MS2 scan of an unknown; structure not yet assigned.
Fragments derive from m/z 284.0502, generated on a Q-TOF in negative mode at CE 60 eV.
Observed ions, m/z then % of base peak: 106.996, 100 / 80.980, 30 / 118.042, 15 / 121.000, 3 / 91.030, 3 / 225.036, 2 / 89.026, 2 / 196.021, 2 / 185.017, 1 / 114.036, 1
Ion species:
[M-H]-
Write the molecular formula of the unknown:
C14H11N3O2S
Assigned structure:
Cn1nccc1C=Cc1nc2ccc(C(=O)O)cc2s1
Can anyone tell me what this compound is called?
2-[2-(1-methyl-1H-pyrazol-5-yl)ethenyl]-1,3-benzothiazole-6-carboxylic acid
